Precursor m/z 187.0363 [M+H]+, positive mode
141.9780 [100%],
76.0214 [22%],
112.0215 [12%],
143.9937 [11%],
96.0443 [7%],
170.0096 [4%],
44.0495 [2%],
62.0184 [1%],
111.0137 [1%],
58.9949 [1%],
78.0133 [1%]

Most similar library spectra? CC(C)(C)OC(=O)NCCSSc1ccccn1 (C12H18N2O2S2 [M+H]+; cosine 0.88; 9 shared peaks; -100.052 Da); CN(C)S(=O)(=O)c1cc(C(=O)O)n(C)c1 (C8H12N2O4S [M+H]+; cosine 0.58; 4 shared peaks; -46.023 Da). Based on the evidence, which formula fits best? C7H10N2S2. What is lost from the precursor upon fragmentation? H3N (ammonia) to 170.0096. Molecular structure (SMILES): NCCSSc1ccccn1. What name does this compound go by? 2-(pyridin-2-yldisulfanyl)ethanamine. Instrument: Orbitrap ID-X. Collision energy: NCE 30%.
